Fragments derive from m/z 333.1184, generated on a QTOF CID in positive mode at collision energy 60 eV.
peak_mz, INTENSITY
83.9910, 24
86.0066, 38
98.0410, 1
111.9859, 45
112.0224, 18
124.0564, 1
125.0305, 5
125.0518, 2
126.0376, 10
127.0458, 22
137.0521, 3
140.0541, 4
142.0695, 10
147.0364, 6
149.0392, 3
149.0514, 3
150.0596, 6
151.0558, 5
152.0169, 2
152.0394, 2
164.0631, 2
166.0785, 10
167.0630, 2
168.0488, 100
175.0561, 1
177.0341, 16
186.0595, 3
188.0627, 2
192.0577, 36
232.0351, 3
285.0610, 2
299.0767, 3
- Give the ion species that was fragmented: [M+H]+
- Neutral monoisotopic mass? 332.1107
- Give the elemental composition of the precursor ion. C16H18FN4OS+
- Annotate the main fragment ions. 192.0577 C9H7FN3O+, 168.0488 C8H10NOS+, 166.0785 C8H9FN3+, 126.0376 C6H8NS+, 111.9859 C4H2NOS+
- Propose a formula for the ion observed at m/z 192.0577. C9H7FN3O+
- What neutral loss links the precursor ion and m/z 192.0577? C7H11NS
- So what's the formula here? C16H17FN4OS
- RDBE: 10
- Functional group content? amide; benzene ring; imidazole; thiazole; aryl fluoride
- Tentative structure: Cn1c(NC(=O)c2csc(C(C)(C)C)n2)nc2cc(F)ccc21
